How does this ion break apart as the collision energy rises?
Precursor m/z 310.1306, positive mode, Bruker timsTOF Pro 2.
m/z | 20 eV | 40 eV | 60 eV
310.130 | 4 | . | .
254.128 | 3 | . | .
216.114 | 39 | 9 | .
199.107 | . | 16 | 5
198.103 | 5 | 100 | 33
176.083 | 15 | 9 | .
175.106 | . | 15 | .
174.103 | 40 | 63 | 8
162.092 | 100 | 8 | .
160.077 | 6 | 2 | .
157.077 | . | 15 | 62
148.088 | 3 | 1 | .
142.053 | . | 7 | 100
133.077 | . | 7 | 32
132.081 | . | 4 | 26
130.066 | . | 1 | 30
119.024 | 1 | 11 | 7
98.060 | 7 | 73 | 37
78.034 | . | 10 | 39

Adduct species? [M+H]+
Can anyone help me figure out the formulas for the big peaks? 162.092 C10H12NO+; 132.081 C9H10N+; 130.066 C9H8N+; 98.060 C5H8NO+; 78.034 C5H4N+
From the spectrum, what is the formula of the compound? C16H15N5O2
Which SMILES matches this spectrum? O=C(c1ccc2nnnn2c1)N1CCOC(c2ccccc2)C1
